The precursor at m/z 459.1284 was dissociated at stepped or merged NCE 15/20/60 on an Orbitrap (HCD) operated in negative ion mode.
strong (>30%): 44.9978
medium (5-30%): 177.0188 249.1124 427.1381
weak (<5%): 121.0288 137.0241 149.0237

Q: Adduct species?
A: [M+HCOO]-
Q: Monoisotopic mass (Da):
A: 414.1315
Q: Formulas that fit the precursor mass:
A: C16H29ClFN2O3PS (-1.7 ppm), C22H22O8 (-3.1 ppm), C13H25Cl2FN8S (+4.3 ppm); 98 CHNOPSFCl formulas within 5 ppm
Q: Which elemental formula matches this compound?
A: C22H22O8
Q: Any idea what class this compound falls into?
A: Lignan lactones / Podophyllotoxins
Q: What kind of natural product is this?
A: Shikimates and Phenylpropanoids; Lignans
Q: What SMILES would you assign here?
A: COc1cc(C2c3cc4c(cc3C(O)C3COC(=O)C23)OCO4)cc(OC)c1OC
Q: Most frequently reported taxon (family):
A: Berberidaceae
